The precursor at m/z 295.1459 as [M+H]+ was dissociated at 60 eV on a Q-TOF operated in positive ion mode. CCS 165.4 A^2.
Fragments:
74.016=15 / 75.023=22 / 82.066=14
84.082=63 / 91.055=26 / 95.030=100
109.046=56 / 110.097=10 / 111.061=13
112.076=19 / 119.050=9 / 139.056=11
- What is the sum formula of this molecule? C15H19FN2O3
- What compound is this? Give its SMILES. CC(Oc1ccc(F)cc1)C(=O)N1CCCC(C(N)=O)C1
- Identity: 1-[2-(4-fluorophenoxy)propanoyl]piperidine-3-carboxamide
